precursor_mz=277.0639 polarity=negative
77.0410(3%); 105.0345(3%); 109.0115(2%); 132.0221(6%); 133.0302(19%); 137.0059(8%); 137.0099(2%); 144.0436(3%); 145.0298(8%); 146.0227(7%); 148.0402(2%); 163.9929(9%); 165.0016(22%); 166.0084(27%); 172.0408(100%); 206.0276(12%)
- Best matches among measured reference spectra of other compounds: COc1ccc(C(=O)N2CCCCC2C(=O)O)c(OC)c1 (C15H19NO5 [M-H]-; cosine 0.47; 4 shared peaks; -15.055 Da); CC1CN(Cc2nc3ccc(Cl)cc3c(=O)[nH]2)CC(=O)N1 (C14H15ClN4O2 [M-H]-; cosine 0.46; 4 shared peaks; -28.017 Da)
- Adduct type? [M-H]-
- Candidate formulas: C10H16Cl2N4O (+3.8 ppm), C13H14N2O3S (-4.8 ppm), C9H10N8OS (+4.8 ppm), C16H10N2O3 (+7.3 ppm); 41 CHNOPSFCl formulas within 10 ppm
- Give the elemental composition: C13H14N2O3S
- Annotate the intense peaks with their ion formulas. 206.0276 C10H8NO2S-
- From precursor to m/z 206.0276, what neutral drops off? C3H5NO
- Calc. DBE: 8
- Assigned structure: CC(=O)NCCc1nc(-c2ccc(O)cc2O)cs1
- Instrument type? Bruker timsTOF Pro 2
- CE: 40 eV
- CCS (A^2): 165.4
